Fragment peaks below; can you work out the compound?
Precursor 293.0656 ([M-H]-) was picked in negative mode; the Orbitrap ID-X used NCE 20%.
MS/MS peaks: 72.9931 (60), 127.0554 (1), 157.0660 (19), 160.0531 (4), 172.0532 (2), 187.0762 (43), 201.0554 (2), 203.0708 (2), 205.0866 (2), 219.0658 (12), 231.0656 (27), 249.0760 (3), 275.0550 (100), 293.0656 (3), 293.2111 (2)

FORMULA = C14H14O7
GROUPS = carboxylic acid, alcohol, methoxy, benzene ring
SMILES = COc1cc(OC)c2c(=O)oc(CC(O)C(=O)O)cc2c1
